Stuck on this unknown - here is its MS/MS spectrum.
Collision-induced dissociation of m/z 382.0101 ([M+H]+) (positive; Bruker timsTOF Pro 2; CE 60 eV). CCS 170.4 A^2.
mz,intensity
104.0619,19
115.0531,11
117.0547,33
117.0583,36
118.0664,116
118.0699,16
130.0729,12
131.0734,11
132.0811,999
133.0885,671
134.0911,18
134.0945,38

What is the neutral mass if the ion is [M+H]+? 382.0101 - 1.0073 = 381.0028 Da.
Allowing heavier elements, C16H16BrNO3S fits at -1.6 ppm (RDBE 9).
Fragments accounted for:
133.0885 C9H11N+, loss of C7H6BrO3S
132.0811 C9H10N+, loss of C7H7BrO3S
118.0664 C8H8N+, loss of C8H9BrO3S
117.0583 C8H7N+, loss of C8H10BrO3S
The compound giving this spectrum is 1-(5-bromo-2-methoxybenzenesulfonyl)-1,2,3,4-tetrahydroquinoline, C16H16BrNO3S, SMILES COc1ccc(Br)cc1S(=O)(=O)N1CCCc2ccccc21.
